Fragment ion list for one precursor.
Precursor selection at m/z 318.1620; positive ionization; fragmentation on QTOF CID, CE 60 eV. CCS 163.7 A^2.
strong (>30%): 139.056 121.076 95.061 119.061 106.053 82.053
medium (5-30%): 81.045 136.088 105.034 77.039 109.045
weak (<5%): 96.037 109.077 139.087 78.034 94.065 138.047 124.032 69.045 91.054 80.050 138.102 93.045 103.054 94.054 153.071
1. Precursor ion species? [M+H]+
2. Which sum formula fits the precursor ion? C17H21FN3O2+
3. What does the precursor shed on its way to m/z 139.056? C9H13N3O
4. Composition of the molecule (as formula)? C17H20FN3O2
5. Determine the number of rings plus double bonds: 9
6. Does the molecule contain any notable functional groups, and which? amide, methoxy, benzene ring, imidazole, aryl fluoride
7. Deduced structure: COc1ccc(CCC(=O)NC2CCc3nccn3C2)cc1F
